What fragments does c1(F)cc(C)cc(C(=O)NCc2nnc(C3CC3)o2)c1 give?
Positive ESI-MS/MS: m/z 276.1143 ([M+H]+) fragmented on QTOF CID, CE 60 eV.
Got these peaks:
(83.030 485)
(89.039 53) [C7H5+]
(109.045 999) [C7H6F+]
(137.040 75) [C8H6FO+]
